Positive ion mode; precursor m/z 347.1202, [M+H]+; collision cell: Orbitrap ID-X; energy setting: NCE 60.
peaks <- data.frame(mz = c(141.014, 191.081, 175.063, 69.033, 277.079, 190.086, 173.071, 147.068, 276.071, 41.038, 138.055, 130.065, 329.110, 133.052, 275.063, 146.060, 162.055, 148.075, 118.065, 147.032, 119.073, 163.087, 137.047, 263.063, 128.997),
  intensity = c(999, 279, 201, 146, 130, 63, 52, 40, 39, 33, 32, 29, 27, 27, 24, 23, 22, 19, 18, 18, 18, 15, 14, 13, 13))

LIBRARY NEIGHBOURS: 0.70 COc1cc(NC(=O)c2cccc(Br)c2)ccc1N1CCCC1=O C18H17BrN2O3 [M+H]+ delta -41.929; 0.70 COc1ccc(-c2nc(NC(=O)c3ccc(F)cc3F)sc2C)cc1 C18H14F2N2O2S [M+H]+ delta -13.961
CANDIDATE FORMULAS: C18H16F2N2O3 (+0.1 ppm), C15H21Cl2FN4 (+0.6 ppm), C10H20F2N4O5S (+2.0 ppm), C13H17ClF2N6O (+2.5 ppm), C10H23N2O9P (-3.4 ppm); 45 CHNOPSFCl formulas within 5 ppm
FORMULA: C18H16F2N2O3
SMILES: COc1ccc(NC(=O)c2c(F)cccc2F)cc1N1CCCC1=O
